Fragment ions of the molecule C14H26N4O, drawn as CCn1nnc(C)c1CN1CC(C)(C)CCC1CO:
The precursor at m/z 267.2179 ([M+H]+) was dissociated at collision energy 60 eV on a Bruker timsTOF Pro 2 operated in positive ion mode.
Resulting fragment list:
# M/Z|Abundance
67.055|0.04
79.055|0.04
81.071|0.05
82.066|0.06
84.056|0.53
88.076|0.09
95.086|0.03
96.056|1.00
110.097|0.02
112.088|0.12
112.113|0.11
124.087|0.06
126.128|0.03
156.139|0.10
CCS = 163.9
